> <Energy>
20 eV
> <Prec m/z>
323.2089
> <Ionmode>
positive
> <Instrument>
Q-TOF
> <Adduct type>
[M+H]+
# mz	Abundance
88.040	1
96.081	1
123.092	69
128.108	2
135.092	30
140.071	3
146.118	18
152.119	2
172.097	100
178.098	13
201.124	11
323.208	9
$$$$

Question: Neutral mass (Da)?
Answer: 322.2005
Question: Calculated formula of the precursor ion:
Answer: C16H27N4O3+
Question: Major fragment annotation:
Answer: 201.124 C9H17N2O3+; 178.098 C9H12N3O+; 172.097 C8H14NO3+; 146.118 C7H16NO2+; 135.092 C8H11N2+; 123.092 C7H11N2+
Question: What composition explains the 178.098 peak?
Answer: C9H12N3O+
Question: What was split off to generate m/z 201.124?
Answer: C7H10N2
Question: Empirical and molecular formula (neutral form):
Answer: C16H26N4O3
Question: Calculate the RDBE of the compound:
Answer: 6
Question: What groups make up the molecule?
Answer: alcohol; methoxy; urea; pyrrolidine; pyrazole
Question: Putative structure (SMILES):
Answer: COC1CN(C(=O)NCc2c(C3CC3)cnn2C)C(C)(CO)C1
